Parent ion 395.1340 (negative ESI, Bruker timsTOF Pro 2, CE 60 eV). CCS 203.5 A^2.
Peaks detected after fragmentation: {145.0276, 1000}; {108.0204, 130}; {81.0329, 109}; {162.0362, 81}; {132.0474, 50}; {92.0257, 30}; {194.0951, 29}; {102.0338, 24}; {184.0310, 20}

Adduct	[M-H]-
Candidate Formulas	C17H27Cl2F5 (+0.7 ppm), C18H19F3N4O3 (+0.9 ppm), C15H20F4N4O4 (-2.0 ppm), C21H16N8O (-8.7 ppm); 145 CHNOPSFCl formulas within 10 ppm
Formula	C18H19F3N4O3
Fragments	162.0362 C9H5FNO-, 145.0276 C7H4F3-, 108.0204 C4H2N3O-, 92.0257 C4H2N3-
Smiles	O=C(CNC(=O)c1ccccc1C(F)(F)F)Nc1cnn(CC2CCCO2)c1
Name	N-{1-[(oxolan-2-yl)methyl]-1H-pyrazol-4-yl}-2-{[2-(trifluoromethyl)phenyl]formamido}acetamide
